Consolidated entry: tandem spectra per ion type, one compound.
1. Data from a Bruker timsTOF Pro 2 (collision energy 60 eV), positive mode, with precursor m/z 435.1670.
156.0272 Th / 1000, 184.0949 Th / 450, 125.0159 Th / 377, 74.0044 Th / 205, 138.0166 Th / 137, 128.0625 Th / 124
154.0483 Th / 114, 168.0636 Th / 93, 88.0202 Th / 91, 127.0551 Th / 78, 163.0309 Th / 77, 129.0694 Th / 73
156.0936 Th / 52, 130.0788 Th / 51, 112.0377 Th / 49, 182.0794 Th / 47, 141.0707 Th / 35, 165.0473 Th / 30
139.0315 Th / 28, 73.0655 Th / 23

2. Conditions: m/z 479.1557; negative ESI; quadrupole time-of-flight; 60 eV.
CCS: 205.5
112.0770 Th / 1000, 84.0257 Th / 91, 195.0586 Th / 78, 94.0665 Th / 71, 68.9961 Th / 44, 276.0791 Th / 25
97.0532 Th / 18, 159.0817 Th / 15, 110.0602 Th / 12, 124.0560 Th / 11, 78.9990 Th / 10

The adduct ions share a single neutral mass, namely 434.1597 from 435.1670 as [M+H]+; 434.1575 from 479.1557 as [M+HCOO]-.
1. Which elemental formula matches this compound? C20H26ClF3N2O3
2. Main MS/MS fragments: from the [M+H]+ precursor, 184.0949 C7H13F3NO+; 156.0272 C4H5F3NO2+; 154.0483 C5H7F3NO+; 138.0166 C4H3F3NO+; 128.0625 C10H8+
3. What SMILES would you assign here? c1ccc(Cl)cc1C1(CNC(=O)N2CC(C(F)(F)F)OC(C)(C)C2)CCOCC1
